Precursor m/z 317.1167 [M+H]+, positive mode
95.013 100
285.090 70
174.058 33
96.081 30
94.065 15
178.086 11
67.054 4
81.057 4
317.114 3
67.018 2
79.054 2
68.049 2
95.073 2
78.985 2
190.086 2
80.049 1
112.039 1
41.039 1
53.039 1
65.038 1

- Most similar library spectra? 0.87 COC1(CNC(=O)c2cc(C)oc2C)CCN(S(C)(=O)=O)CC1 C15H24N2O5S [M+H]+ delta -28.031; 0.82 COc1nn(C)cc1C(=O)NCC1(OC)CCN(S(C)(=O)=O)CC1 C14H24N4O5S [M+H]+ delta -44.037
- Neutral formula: C13H20N2O5S
- Which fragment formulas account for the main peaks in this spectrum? 285.090 C12H17N2O4S+; 174.058 C7H12NO2S+; 95.013 C5H3O2+
- Key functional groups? amide; methoxy; sulfonamide; piperidine; furan
- Assigned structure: COC1(CNC(=O)c2ccoc2)CCN(S(C)(=O)=O)CC1
- MS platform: Orbitrap ID-X, MSn scans merged into one pseudo-MS2
- Energy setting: stepped or merged NCE 15/20/40/60
